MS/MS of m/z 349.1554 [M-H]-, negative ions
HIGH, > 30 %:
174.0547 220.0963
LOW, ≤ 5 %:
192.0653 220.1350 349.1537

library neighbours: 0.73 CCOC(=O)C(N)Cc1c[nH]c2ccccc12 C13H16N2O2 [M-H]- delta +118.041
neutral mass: 350.1630
candidate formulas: C21H22N2O3 (-1.0 ppm), C12H24FN6O3P (-1.4 ppm), C9H25F2N6O4P (-4.6 ppm); 27 CHNOPSFCl formulas within 5 ppm
formula: C21H22N2O3
fragments: 220.0963 C12H14NO3-, 192.0653 C10H10NO3-, 174.0547 C10H8NO2-
class: Benzenoids > Benzene and substituted derivatives > Benzoic acids and derivatives
smiles: CCOC(=O)C(Cc1c[nH]c2ccccc12)NC(=O)c1ccc(C)cc1
name: ethyl 3-indol-3-yl-2-[(4-methylphenyl)carbonylamino]propanoate
instrument: Orbitrap ID-X
collision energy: NCE 20
